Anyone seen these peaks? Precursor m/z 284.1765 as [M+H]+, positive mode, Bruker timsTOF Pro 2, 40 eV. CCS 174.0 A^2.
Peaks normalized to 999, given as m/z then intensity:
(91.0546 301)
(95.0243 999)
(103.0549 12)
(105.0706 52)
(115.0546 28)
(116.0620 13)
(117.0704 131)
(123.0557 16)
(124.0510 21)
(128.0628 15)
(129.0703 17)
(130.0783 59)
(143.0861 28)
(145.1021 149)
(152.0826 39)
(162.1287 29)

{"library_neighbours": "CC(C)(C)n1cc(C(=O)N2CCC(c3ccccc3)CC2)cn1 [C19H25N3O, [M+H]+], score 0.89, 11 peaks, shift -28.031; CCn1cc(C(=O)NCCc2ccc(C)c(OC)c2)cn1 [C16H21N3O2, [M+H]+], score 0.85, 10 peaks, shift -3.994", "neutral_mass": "283.1685", "formula": "C17H21N3O", "precursor_ion": "C17H22N3O+", "smiles": "n1(CC)nccc1C(=O)N1CC(CC)(c2ccccc2)C1"}
